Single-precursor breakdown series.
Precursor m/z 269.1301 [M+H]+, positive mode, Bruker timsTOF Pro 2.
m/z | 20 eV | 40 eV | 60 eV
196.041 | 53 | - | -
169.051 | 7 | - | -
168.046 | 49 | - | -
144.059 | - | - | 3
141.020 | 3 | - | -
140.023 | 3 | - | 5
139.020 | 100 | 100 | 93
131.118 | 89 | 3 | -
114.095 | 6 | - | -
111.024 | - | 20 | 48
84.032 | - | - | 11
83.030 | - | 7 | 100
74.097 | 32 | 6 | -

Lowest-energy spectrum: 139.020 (C7H4FO2+) on top. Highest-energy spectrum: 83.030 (C5H4F+) on top.
Fragments	196.041 C9H7FNO3+; 168.046 C8H7FNO2+; 139.020 C7H4FO2+; 131.118 C6H15N2O+; 111.024 C6H4FO+; 83.030 C5H4F+; 74.097 C4H12N+
Formula	C13H17FN2O3
Name	2-[(5-fluoro-2-hydroxyphenyl)formamido]-N-(2-methylpropyl)acetamide
Smiles	CC(C)CNC(=O)CNC(=O)c1cc(F)ccc1O
